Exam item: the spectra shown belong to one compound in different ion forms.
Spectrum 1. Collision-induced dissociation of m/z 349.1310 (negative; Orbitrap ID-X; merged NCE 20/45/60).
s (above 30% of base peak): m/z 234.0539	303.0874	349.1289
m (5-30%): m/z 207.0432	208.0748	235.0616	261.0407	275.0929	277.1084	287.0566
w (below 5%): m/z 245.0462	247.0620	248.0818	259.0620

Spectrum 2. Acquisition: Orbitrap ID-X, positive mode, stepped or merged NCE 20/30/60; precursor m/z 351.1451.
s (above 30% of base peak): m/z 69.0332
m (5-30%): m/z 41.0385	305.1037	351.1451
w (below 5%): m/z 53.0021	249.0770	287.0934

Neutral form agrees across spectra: 350.1383 from 349.1310 as [M-H]-; 350.1378 from 351.1451 as [M+H]+.
Question: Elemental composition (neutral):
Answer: C19H18N4O3
Question: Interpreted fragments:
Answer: from the [M+H]+ precursor, 305.1037 C17H13N4O2+, 287.0934 C17H11N4O+, 69.0332 C4H5O+, 53.0021 C3HO+, 41.0385 C3H5+
Question: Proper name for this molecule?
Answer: JAK3-IN-6
Question: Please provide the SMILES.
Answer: C=C(C)C(=O)Nc1cccc(-c2ncnc3[nH]cc(C(=O)OCC)c23)c1
